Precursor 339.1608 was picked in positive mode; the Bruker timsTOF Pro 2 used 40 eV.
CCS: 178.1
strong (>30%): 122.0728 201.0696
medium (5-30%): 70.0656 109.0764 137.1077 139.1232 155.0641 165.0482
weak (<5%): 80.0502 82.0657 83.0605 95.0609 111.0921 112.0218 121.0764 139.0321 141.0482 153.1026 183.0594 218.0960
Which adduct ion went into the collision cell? [M+H]+
Which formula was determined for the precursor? C14H23N6O2S+
What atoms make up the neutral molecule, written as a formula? C14H22N6O2S
SMILES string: Cn1nc(CC)c(S(=O)(=O)NC2CCCn3ncnc32)c1CC
